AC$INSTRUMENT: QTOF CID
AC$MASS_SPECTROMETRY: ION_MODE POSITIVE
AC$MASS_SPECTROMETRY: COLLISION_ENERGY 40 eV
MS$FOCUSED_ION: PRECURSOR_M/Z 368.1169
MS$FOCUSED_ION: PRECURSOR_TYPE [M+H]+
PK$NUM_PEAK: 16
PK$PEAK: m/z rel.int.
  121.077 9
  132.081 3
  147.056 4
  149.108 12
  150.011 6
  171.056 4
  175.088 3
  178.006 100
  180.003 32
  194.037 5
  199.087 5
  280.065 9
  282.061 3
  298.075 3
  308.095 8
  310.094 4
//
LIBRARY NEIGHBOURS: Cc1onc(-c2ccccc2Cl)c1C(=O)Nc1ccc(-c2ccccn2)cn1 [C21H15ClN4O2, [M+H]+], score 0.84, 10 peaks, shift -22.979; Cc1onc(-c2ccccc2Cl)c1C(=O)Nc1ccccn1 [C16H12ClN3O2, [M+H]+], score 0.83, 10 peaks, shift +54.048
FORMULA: C20H18ClN3O2
SMILES: Cc1onc(-c2ccccc2Cl)c1C(=O)Nc1ccc(C2CCC2)cn1
